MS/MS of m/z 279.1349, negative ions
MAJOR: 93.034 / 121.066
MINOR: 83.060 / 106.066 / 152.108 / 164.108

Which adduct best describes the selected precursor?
[M-H]-
Mass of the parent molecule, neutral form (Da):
280.1423
What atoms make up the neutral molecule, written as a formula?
C14H20N2O4
Which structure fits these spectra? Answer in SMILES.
C1CN(C(=O)CC2=CCCCC2)CCN1C(=O)C(=O)O
Instrument:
Bruker timsTOF Pro 2
CE:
60 eV
CCS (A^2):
188.0
